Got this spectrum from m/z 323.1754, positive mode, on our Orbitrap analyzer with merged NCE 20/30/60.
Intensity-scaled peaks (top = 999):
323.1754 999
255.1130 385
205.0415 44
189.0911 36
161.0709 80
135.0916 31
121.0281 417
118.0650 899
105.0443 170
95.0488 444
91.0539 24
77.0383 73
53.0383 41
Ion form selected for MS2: [M+H]+. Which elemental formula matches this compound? C20H22N2O2. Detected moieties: amide; benzene ring. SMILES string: CC(=NNC(=O)c1ccc(OC2CCCC2)cc1)c1ccccc1.
